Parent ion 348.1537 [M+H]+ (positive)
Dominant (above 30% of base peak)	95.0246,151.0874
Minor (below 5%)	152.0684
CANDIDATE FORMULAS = C15H20F3N3O3 (+2.2 ppm), C14H25ClF3NO3 (-3.1 ppm), C17H21N3O5 (-4.9 ppm), C12H27ClFN3O3S (+5.3 ppm), C23H22ClN (+6.8 ppm); 62 CHNOPSFCl formulas within 10 ppm
FORMULA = C15H20F3N3O3
SMILES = CC(C)Cn1cc(C(=O)N2CC(C(=O)O)CC(C(F)(F)F)C2)cn1
INSTRUMENT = Bruker timsTOF Pro 2
COLLISION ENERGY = 40 eV
CCS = 173.3
